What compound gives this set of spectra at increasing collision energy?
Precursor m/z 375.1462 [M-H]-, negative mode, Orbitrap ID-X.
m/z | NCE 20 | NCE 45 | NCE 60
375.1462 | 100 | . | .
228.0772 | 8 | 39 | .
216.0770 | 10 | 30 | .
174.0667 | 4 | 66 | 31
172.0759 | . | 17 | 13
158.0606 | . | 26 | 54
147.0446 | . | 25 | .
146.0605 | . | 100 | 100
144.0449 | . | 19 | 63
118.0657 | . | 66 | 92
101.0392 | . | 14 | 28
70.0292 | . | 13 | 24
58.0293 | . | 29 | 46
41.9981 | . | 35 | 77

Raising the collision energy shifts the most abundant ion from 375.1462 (C21H19N4O3-) to 146.0605 (C9H8NO-).
1. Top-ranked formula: C21H20N4O3
2. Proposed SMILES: N1C(=O)C(CCC(=O)Nc2c(-c3ccccc3)[nH][nH]c2=O)Cc2ccccc21
